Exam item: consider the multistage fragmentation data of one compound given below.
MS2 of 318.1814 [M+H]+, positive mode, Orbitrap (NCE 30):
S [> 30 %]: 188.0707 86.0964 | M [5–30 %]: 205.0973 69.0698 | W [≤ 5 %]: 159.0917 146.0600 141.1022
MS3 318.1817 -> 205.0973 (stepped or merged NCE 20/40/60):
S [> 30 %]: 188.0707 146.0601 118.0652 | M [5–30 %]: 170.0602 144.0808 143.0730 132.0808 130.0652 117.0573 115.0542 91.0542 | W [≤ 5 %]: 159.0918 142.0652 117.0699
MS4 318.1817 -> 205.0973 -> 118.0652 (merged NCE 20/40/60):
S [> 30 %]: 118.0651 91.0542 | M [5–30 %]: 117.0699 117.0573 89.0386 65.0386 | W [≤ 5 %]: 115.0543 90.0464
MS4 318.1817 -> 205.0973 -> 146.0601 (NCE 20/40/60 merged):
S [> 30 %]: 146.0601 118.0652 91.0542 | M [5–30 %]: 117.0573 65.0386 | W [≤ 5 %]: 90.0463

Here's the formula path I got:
C17H24N3O3+ -(C6H11NO)-> C11H13N2O2+ -(C3H5NO2)-> C8H8N+
C17H24N3O3+ -(C6H11NO)-> C11H13N2O2+ -(C2H5NO)-> C9H8NO+
1. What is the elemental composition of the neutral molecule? C17H23N3O3
2. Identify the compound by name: isoleucyltryptophan
3. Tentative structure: CCC(C)C(N)C(=O)NC(Cc1c[nH]c2ccccc12)C(=O)O
